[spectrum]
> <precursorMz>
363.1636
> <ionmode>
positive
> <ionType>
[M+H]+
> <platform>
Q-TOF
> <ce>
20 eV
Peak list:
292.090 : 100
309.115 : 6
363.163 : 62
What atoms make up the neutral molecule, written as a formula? C18H20F2N4O2
What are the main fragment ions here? 309.115 C17H14FN4O+, 292.090 C14H12F2N3O2+
Predicted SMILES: Cc1ccc(C(=O)NCC2CC2)cc1NC(=O)c1ccnn1CC(F)F
Name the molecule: N-{5-[(cyclopropylmethyl)carbamoyl]-2-methylphenyl}-1-(2,2-difluoroethyl)-1H-pyrazole-5-carboxamide
